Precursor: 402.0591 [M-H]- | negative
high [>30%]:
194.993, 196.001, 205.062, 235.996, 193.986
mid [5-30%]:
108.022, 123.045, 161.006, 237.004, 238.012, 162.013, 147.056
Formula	C18H17N3O4S2
Smiles	COc1ccccc1OCC(=O)Nc1nc(-c2cccs2)c(NC(C)=O)s1
Instrument	Bruker timsTOF Pro 2
Collision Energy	40 eV
Ccs	197.8
